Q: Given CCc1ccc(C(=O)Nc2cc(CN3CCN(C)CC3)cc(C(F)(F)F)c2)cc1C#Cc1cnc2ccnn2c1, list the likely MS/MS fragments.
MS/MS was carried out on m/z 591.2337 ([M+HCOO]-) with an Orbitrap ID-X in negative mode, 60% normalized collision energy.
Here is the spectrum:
- high: 200.032; 245.095; 246.103; 445.129; 446.134; 545.227
